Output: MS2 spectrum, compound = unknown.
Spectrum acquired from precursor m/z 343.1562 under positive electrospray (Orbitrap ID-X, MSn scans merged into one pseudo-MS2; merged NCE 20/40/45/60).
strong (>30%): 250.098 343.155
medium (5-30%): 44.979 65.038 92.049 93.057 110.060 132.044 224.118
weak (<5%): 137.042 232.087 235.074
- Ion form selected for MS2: [M+H]+
- Annotate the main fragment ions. 93.057 C6H7N+, 92.049 C6H6N+
- m/z 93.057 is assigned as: C6H7N+
- For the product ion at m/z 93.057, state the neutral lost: C14H17ClNO
- What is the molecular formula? C20H23ClN2O
- How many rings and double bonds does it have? 10
- Annotated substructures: amide; aniline nitrogen; benzene ring; piperazine; aryl chloride
- Give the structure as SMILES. Cc1cc(C)c(N2CCN(C(=O)c3ccc(Cl)cc3)CC2)c(C)c1
